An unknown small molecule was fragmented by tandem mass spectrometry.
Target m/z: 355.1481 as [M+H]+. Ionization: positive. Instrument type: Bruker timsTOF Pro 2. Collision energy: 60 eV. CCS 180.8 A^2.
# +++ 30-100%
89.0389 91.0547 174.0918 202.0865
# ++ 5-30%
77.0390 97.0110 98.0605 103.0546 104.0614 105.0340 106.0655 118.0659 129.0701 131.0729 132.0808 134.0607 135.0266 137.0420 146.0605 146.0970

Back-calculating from [M+H]+, 355.1481 - 1.0073 yields a neutral mass of 354.1408 Da.
Candidate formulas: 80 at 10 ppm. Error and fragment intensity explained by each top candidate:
C11H24FN6O2PS +1.5 ppm, 100%
C17H23FN2O3S -1.5 ppm, 100%
C20H22N2O2S +1.8 ppm, 100%
C10H20F2N8O2S +2.9 ppm, 97%
C15H23ClN6S +4.2 ppm, 95%
Tie-break: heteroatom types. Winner C20H22N2O2S (+1.8 ppm, RDBE 11); runner-up C17H23FN2O3S needs more element kinds.
Candidate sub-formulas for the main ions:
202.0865 C12H12NO2+, loss of C8H11NS
174.0918 C11H12NO+, loss of C9H11NOS
106.0655 C7H8N+, loss of C13H15NO2S
105.0340 C7H5O+, loss of C13H18N2OS; benzoyl
97.0110 C5H5S+, loss of C15H18N2O2
91.0547 C7H7+, loss of C13H16N2O2S; benzyl/tropylium
89.0389 C7H5+, loss of C13H18N2O2S
The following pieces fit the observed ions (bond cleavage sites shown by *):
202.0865 *C(=O)c1ccc(CN2CCCC2=O)cc1
174.0918 *c1ccc(CN2CCCC2=O)cc1
105.0340 *C(=O)c1ccc(*)cc1
97.0110 *C(*)c1cccs1
Verdict: O=C1CCCN1Cc1ccc(C(=O)N2CCCC2c2cccs2)cc1 (formula C20H22N2O2S).
